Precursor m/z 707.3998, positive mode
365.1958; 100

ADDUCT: [2M+Na]+
FORMULA: C19H26N4O2
PRECURSOR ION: C38H52N8NaO4+
FRAGMENTS: 365.1958 C19H26N4NaO2+
INSTRUMENT: Bruker timsTOF Pro 2
COLLISION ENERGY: stepped 20/40/60 eV
CCS: 262.8
